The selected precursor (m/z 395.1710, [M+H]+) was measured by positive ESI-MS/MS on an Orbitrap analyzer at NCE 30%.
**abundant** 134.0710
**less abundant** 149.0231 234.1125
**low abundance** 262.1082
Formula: C21H22N4O4
Precursor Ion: C21H23N4O4+
Fragments: 234.1125 C13H16NO3+; 149.0231 C8H5O3+; 134.0710 C7H8N3+
Smiles: CCC(C)C(NC(=O)c1ccc2c(c1)OCO2)C(=O)Nc1nc2ccccc2[nH]1
Name: N-(1H-1,3-BENZODIAZOL-2-YL)-2-[(2H-1,3-BENZODIOXOL-5-YL)FORMAMIDO]-3-METHYLPENTANAMIDE
